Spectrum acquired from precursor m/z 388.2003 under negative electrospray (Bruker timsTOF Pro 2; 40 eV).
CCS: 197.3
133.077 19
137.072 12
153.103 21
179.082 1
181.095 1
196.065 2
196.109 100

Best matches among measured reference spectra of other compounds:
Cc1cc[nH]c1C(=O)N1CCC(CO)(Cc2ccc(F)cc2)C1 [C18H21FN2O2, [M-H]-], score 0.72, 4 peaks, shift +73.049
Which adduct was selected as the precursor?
[M+HCOO]-
Provide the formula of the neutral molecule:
C18H25N5O2
Main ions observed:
196.109 C9H14N3O2-, 153.103 C8H13N2O-, 137.072 C7H9N2O-, 133.077 C8H9N2-
What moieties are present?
lactam; urea; pyrimidine
Output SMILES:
C1CC2(C1)NC(=O)CCC2NC(=O)NCCc1cnc(C2CC2)nc1
Which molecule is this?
1-[2-(2-cyclopropylpyrimidin-5-yl)ethyl]-3-{6-oxo-5-azaspiro[3.5]nonan-9-yl}urea
